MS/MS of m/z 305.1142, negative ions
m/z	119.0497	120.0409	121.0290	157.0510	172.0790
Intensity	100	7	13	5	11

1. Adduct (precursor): [M-H]-
2. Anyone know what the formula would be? C15H18N2O5
3. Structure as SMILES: NC(=O)CC1(NC(=O)c2ccc(C(=O)O)cc2)CCOCC1
4. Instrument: Bruker timsTOF Pro 2
5. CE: 60 eV
6. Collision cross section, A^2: 194.9
